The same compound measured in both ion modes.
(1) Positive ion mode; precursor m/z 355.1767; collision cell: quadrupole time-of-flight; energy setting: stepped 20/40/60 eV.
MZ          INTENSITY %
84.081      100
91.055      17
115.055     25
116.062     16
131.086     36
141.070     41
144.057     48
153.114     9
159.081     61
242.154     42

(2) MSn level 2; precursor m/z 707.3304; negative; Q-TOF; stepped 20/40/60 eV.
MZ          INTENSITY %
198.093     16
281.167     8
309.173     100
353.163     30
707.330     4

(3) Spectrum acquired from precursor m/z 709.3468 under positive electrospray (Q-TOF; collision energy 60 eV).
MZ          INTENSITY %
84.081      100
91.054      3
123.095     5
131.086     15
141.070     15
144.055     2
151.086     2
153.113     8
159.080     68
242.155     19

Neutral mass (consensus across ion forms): 354.1694 from 355.1767 as [M+H]+; 354.1688 from 707.3304 as [2M-H]-; 354.1698 from 709.3468 as [2M+H]+
Q: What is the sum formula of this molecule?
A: C19H22N4O3
Q: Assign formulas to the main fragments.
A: from the [2M+H]+ precursor, 242.155 C16H20NO+, 159.080 C11H11O+, 141.070 C11H9+, 131.086 C10H11+, 84.081 C5H10N+
Q: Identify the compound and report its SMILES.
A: c1ccc(C)cc1C1CC1C(=O)N1CCCC(n2cc(C(=O)O)nn2)C1
